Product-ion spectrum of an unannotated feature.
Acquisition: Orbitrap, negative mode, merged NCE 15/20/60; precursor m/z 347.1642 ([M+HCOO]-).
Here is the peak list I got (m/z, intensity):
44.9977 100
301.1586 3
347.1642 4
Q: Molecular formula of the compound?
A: C14H26N2O3S
Q: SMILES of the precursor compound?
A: CC1(C)C(C(=O)NCC2CCN(S(C)(=O)=O)C2)C1(C)C
